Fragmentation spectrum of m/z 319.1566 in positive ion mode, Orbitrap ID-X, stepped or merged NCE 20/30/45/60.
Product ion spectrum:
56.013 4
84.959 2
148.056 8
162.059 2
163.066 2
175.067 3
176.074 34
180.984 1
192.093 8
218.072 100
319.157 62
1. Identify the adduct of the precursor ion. [M+H]+
2. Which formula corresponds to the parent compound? C16H19FN4O2
3. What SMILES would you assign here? CC1(NC(=O)NCc2ccc(-n3ccnc3)c(F)c2)CCOC1
